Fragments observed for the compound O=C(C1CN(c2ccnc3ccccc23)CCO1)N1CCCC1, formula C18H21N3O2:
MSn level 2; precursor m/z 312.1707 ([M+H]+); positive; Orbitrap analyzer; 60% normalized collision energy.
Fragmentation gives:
  98.0597|18
  130.0650|15
  143.0727|37
  144.0804|15
  156.0679|25
  157.0759|35
  169.0759|13
  170.0598|31
  171.0916|100
  185.0710|14
  213.1022|87
  312.1704|48
